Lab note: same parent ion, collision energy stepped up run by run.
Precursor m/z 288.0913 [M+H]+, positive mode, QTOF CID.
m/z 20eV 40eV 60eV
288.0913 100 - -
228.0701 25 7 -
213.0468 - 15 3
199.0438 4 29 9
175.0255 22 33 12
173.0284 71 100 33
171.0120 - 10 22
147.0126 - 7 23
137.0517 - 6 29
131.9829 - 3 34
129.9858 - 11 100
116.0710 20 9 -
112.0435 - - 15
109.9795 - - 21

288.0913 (C12H16ClFN3O2+) is most intense at low collision energy but is overtaken by 129.9858 (C5H2ClFN+) at high collision energy.
1. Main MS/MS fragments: 228.0701 C10H12ClFN3+; 199.0438 C9H9ClFN2+; 173.0284 C7H7ClFN2+; 171.0120 C7H5ClFN2+; 147.0126 C5H5ClFN2+; 137.0517 C7H6FN2+; 129.9858 C5H2ClFN+; 116.0710 C5H10NO2+
2. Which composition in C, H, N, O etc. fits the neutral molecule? C12H15ClFN3O2
3. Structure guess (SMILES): COC(=O)CN1CCN(c2ncc(Cl)cc2F)CC1
